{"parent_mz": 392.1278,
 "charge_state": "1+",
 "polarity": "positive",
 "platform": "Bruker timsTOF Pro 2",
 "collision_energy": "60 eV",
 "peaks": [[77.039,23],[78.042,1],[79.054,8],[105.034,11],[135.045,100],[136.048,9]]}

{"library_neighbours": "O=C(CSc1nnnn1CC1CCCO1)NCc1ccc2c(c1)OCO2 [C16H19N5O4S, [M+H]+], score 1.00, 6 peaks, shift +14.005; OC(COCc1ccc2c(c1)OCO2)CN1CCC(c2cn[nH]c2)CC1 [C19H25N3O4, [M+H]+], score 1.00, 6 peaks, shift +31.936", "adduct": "[M+H]+", "candidate_formulas": "C18H21N3O5S (+0.8 ppm), C17H19FN5O3P (-1.1 ppm), C14H22F5N3S2 (+7.7 ppm), C21H23ClFNOS (+8.3 ppm); 135 CHNOPSFCl formulas within 10 ppm", "formula": "C18H21N3O5S", "smiles": "C(=O)(NCc1ccc(S(=O)(=O)NC)cc1)N(C)Cc1ccc2c(c1)OCO2"}
